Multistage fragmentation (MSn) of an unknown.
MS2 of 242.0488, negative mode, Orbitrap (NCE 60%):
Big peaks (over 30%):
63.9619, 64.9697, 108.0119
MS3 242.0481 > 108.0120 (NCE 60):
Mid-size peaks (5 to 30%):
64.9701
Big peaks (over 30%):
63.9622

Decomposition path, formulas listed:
C10H12NO4S- -(C8H6O2)-> C2H6NO2S-
Which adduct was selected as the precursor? [M-H]-
Best-fit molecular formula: C10H13NO4S
Structure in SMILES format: Cc1ccc(S(=O)(=O)N(C)C)cc1C(=O)O
